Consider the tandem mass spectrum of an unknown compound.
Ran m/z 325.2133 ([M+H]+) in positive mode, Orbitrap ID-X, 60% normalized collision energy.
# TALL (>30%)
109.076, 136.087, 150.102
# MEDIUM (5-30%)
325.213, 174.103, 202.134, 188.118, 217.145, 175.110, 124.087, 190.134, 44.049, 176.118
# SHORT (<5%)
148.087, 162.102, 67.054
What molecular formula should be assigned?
C18H24N6
Propose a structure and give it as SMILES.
CCc1cc(N2CC3CN(c4ncnc(C)c4C)CC3C2)ncn1
